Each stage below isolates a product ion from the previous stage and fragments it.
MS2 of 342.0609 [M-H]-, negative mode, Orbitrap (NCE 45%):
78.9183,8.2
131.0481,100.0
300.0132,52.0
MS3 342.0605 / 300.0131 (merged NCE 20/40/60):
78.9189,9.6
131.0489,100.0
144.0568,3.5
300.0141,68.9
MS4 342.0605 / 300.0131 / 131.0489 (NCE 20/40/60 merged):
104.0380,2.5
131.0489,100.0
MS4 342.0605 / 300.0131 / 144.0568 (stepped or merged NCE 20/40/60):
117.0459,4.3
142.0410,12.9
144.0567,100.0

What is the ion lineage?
C17H17BrN3-, minus C3H6 gives C14H11BrN3-, minus C7H6Br gives C7H5N3-
C17H17BrN3-, minus C3H6 gives C14H11BrN3-, minus C6H5Br gives C8H6N3-
Question: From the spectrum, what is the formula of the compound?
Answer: C17H18BrN3
Question: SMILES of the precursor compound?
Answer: CC(C)n1c(NCc2ccc(Br)cc2)nc2ccccc21
Question: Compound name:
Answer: N-[(4-BROMOPHENYL)METHYL]-1-(PROPAN-2-YL)-1H-1,3-BENZODIAZOL-2-AMINE
